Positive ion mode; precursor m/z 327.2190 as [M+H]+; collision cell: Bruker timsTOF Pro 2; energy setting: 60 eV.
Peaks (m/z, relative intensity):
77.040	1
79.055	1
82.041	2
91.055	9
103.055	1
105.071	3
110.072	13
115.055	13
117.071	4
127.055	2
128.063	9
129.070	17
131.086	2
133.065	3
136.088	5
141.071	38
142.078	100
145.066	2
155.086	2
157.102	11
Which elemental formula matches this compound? C19H26N4O
Unsaturation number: 9
Substructures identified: amide; benzene ring
Give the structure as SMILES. c1ccc(C(C)(C)CC)c(C(=O)NC(C)c2nnc3n2CCC3)c1
